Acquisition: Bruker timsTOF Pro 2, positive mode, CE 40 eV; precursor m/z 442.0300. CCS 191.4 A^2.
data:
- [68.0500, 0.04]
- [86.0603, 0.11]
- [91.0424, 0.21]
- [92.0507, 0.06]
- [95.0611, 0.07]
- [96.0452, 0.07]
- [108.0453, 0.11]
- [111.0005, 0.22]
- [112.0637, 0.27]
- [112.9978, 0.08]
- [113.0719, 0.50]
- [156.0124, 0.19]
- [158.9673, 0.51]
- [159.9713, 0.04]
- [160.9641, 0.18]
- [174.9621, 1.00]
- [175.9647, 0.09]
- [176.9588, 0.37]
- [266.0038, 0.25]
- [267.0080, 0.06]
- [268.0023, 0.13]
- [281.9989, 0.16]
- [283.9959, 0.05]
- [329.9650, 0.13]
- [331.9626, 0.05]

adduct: [M+H]+
formula: C17H16ClN3O5S2
smiles: Cc1noc(NS(=O)(=O)c2ccc(NS(=O)(=O)c3ccc(Cl)cc3)cc2)c1C
